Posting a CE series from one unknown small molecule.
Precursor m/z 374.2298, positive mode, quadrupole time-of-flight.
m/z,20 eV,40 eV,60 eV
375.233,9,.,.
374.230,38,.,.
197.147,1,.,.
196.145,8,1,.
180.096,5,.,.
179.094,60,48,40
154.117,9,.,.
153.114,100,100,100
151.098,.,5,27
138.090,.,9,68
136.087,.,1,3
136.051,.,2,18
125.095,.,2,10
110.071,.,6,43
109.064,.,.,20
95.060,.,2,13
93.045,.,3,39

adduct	[M+H]+
fragments	179.094 C8H11N4O+, 153.114 C7H13N4+, 151.098 C7H11N4+, 138.090 C8H12NO+, 136.051 C6H6N3O+, 110.071 C5H8N3+, 95.060 C5H7N2+, 93.045 C5H5N2+
formula	C18H27N7O2
smiles	Cc1cc(NC(=O)NC2CCOC2c2cnn(C(C)C)c2)c(N(C)C)nn1
